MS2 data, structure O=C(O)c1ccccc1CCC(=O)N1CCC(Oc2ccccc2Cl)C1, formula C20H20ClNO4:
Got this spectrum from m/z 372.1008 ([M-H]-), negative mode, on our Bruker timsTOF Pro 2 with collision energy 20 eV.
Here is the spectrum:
above 30% of base peak | 126.995 [C6H4ClO-], 244.098 [C14H14NO3-], 372.100 [C20H19ClNO4-]
5-30% | 131.050 [C9H7O-]
below 5% | 200.108 [C13H14NO-]
